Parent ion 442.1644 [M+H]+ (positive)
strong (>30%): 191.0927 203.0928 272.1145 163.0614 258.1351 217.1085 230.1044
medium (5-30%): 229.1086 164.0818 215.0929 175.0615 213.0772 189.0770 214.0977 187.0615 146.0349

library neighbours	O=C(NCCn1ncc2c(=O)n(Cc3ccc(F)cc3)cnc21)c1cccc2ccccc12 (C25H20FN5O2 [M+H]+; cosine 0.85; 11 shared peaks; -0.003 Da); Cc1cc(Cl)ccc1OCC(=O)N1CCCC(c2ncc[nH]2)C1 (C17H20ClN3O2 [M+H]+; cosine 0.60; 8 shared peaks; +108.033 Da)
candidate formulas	C11H29ClFN7O6S (-0.3 ppm), C22H24ClN5O3 (+0.8 ppm), C18H25FN5O5P (-1.4 ppm), C16H25F6NO6 (-3.4 ppm); 102 CHNOPSFCl formulas within 5 ppm
formula	C22H24ClN5O3
smiles	CCn1c(=O)c(N2CCN(C(=O)COc3ccc(Cl)cc3C)CC2)nc2ccncc21
name	2-{4-[2-(4-CHLORO-2-METHYLPHENOXY)ACETYL]PIPERAZIN-1-YL}-4-ETHYL-3H,4H-PYRIDO[3,4-B]PYRAZIN-3-ONE
instrument	Orbitrap ID-X
collision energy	NCE 60%
